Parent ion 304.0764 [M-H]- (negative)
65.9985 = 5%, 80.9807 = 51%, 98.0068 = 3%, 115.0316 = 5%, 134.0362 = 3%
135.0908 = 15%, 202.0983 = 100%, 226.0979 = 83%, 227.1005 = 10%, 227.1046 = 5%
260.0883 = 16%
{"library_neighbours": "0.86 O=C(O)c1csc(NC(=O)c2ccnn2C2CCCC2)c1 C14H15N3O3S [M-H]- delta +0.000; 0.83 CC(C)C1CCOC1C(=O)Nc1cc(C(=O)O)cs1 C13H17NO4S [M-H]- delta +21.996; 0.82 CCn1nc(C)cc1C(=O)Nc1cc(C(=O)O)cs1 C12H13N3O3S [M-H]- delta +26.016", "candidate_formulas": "C14H15N3O3S (+0.9 ppm), C12H17F2N3S2 (+1.6 ppm), C14H13ClFN5 (-2.2 ppm), C15H8FN7 (+3.8 ppm), C12H20NO4PS (-4.6 ppm); 53 CHNOPSFCl formulas within 10 ppm", "formula": "C14H15N3O3S", "precursor_ion": "C14H14N3O3S-", "neutral_losses": "CO2 (carbon dioxide) to 260.0883", "groups": "carboxylic acid, amide, thiophene, pyrazole", "smiles": "O=C(O)c1csc(NC(=O)c2ccn(C3CCCC3)n2)c1", "name": "5-(1-cyclopentyl-1H-pyrazole-3-amido)thiophene-3-carboxylic acid", "instrument": "Bruker timsTOF Pro 2", "collision_energy": "40 eV", "ccs": "179.6"}
